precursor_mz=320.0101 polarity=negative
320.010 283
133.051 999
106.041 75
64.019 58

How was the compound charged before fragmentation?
[M-H]-
What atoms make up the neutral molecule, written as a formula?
C13H9Cl2N5O
Structure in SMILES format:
Cc1nnc2ccc(C(=O)Nc3cccc(Cl)c3Cl)nn12
Which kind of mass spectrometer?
Orbitrap ID-X
Energy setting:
merged NCE 20/30/60
